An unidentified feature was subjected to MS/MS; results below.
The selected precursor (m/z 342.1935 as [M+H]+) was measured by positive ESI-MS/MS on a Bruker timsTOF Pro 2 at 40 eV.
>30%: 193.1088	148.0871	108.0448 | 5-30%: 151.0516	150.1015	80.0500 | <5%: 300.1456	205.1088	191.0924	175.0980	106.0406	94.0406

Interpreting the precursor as [M+H]+ gives M = 342.1935 - 1.0073, i.e. 341.1862 Da.
10 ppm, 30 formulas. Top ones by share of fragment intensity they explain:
C16H28N3O3P -1.8 ppm, 100%
C17H28ClN3O2 -2.3 ppm, 100%
C18H23N5O2 +3.1 ppm, 100%
Rather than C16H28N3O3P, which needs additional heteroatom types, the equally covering C18H23N5O2 is selected (+3.1 ppm, RDBE 10).
Consistent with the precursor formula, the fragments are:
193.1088 C9H13N4O+, loss of C9H11NO
151.0516 C7H7N2O2+, loss of C11H17N3
150.1015 C8H12N3+, loss of C10H12N2O2
148.0871 C8H10N3+, loss of C10H14N2O2
108.0448 C6H6NO+, loss of C12H18N4O
106.0406 C5H4N3+, loss of C13H20N2O2
80.0500 C5H6N+, loss of C13H18N4O2
Solution: N-[(6-propoxypyridin-3-yl)methyl]-2-(pyrrolidin-1-yl)pyrimidine-4-carboxamide (C18H23N5O2), SMILES c1cc(OCCC)ncc1CNC(=O)c1ccnc(N2CCCC2)n1.
